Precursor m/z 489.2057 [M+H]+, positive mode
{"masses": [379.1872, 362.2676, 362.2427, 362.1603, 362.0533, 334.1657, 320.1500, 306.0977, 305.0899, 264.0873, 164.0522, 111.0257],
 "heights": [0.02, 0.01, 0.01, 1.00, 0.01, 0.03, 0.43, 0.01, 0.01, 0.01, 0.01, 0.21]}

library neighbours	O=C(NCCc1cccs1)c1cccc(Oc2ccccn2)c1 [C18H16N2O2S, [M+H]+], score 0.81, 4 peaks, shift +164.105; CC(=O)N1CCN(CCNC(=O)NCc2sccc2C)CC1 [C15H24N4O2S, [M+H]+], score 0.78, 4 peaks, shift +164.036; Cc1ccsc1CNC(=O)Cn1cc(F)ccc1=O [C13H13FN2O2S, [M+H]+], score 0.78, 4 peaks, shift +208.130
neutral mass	488.1994
formula	C26H28N6O2S
smiles	CCCCOc1ccc(-c2cc3c4nnc(CCC(=O)NCCc5cccs5)n4ccn3n2)cc1
instrument	Orbitrap ID-X
collision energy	NCE 45
